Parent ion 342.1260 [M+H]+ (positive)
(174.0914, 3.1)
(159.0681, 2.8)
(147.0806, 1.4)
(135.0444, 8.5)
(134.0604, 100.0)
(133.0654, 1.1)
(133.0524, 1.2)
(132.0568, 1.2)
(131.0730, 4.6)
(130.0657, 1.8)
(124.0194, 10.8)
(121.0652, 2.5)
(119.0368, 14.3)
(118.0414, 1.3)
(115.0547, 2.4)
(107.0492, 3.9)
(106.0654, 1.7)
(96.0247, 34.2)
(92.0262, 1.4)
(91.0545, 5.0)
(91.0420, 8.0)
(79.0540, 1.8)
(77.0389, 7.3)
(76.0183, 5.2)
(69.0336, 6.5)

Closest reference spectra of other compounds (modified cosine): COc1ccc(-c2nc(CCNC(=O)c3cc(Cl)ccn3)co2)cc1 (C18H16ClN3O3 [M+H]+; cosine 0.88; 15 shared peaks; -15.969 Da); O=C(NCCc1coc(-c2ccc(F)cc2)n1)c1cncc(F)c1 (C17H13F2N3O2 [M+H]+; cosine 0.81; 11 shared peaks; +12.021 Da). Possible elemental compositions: C10H23N5O4S2 (-1.2 ppm), C18H16FN3O3 (+3.4 ppm), C10H21ClFN7OS (-4.0 ppm), C11H19N9S2 (-5.2 ppm); 64 CHNOPSFCl formulas within 10 ppm. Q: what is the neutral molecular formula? C18H16FN3O3. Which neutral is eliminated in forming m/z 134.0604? C10H9FN2O2. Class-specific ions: 77.0389 = phenyl. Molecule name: 5-fluoro-N-{2-[2-(4-methoxyphenyl)-1,3-oxazol-4-yl]ethyl}pyridine-3-carboxamide. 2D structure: COc1ccc(-c2nc(CCNC(=O)c3cncc(F)c3)co2)cc1. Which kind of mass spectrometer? Bruker timsTOF Pro 2. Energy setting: 60 eV. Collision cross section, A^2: 180.9.
